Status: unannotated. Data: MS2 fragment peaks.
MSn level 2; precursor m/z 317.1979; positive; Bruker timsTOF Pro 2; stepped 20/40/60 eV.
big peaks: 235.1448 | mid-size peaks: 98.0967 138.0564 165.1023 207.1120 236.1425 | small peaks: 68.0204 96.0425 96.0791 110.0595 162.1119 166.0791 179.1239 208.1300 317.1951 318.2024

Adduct [M+H]+ -> M = 317.1979 - 1.0073 = 316.1906 Da
Of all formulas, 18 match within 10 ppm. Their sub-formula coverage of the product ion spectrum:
C17H24N4O2 +2.2 ppm, 92%
C12H25ClN8 +4.9 ppm, 85%
C10H21FN10O +7.1 ppm, 89%
Anyone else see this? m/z 138.0564 fits C7H8NO2+ from C17H24N4O2 but nothing from C10H21FN10O.
Since C17H24N4O2 explains more fragment intensity than any rival, it was chosen (+2.2 ppm, RDBE 8).
Major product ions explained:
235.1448 C13H19N2O2+, loss of C4H6N2
207.1120 C11H15N2O2+, loss of C6H10N2
165.1023 C9H13N2O+, loss of C8H12N2O
138.0564 C7H8NO2+, loss of C10H17N3
98.0967 C6H12N+, loss of C11H13N3O2
96.0791 C6H10N+, loss of C11H15N3O2
Annotation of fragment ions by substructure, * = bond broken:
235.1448 *CC1CCCCN1C(=O)c1c(CC)noc1C
138.0564 *C(=O)c1c(CC)noc1C
98.0967 *CC1CCCCN1*
96.0791 *CC1CCCCN1*
Compound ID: 1-(3-ethyl-5-methyl-1,2-oxazole-4-carbonyl)-2-[(4-methyl-1H-pyrazol-1-yl)methyl]piperidine; molecular formula C17H24N4O2; SMILES CCc1noc(C)c1C(=O)N1CCCCC1Cn1cc(C)cn1
